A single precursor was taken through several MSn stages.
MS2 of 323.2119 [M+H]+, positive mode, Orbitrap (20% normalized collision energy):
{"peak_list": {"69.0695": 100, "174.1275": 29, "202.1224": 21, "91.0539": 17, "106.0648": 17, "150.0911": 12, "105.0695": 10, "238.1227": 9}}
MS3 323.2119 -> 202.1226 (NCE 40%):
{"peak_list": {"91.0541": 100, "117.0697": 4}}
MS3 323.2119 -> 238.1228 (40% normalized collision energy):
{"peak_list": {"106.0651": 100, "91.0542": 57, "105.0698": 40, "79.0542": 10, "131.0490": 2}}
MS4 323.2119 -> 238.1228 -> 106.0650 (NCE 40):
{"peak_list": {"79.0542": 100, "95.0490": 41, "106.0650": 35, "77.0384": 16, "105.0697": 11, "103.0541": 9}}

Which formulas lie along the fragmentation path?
C21H27N2O+ -(C8H11N)-> C13H16NO+
C21H27N2O+ -(C5H11N)-> C16H16NO+ -(C9H8O)-> C7H8N+
Q: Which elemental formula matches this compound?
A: C21H26N2O
Q: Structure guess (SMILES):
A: N(Cc1ccccc1)(C(=O)CC(N)c1ccccc1)C(C)C1CC1
